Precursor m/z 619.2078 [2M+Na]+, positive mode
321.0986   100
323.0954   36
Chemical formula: C14H19ClN2O3. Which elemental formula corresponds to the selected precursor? C28H38Cl2N4NaO6+. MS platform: Bruker timsTOF Pro 2. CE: 20/40/60 eV combined. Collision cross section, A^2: 255.5.
